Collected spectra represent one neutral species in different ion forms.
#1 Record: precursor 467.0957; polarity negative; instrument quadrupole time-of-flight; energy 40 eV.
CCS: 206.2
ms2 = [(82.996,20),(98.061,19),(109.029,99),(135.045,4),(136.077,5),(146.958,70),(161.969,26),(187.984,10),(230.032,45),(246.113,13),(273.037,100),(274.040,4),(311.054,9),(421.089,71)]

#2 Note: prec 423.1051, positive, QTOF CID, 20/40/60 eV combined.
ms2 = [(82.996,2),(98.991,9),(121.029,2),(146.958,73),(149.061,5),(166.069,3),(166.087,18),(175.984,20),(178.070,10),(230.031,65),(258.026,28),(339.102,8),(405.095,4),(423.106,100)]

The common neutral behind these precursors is 422.0975 from 467.0957 as [M+HCOO]-; 422.0978 from 423.1051 as [M+H]+.
Question: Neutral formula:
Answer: C19H22N2O5S2
Question: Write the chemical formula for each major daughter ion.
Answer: from the [M+HCOO]- precursor, 421.089 C19H21N2O5S2-; 273.037 C10H13N2O3S2-; 230.032 C9H12NO2S2-; 146.958 C4H3O2S2-; 109.029 C6H5O2-
Question: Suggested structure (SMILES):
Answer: O=C(NCC1COc2ccccc2O1)C1CCCN(S(=O)(=O)c2cccs2)C1
